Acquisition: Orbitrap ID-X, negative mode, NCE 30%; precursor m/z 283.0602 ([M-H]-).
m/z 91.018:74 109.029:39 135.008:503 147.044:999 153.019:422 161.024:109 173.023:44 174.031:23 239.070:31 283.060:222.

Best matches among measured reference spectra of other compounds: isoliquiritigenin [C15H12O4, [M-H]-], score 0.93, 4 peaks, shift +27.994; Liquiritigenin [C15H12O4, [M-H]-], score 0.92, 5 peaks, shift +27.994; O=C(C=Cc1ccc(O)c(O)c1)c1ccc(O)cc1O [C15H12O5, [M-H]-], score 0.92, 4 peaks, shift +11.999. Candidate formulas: C17H13FOS (+1.3 ppm), C7H11F3N6OS (+2.7 ppm), C16H12O5 (-3.5 ppm), C9H17FN2O3S2 (+3.6 ppm), C5H13F4N4O3P (+4.7 ppm); 23 CHNOPSFCl formulas within 5 ppm. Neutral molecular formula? C16H12O5. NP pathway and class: Shikimates and Phenylpropanoids; Flavonoids. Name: Sappanone a. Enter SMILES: O=C1C(=Cc2ccc(O)c(O)c2)COc2cc(O)ccc21. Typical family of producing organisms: Fabaceae.
